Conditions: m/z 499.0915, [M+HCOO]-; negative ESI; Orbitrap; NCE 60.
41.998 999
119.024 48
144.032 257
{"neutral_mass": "454.0923", "formula": "C19H17F3N4O4S", "smiles": "CN(C)S(=O)(=O)c1ccc(-c2nnc(C(=O)NCc3ccc(C(F)(F)F)cc3)o2)cc1", "name": "5-[4-(DIMETHYLSULFAMOYL)PHENYL]-N-{[4-(TRIFLUOROMETHYL)PHENYL]METHYL}-1,3,4-OXADIAZOLE-2-CARBOXAMIDE"}
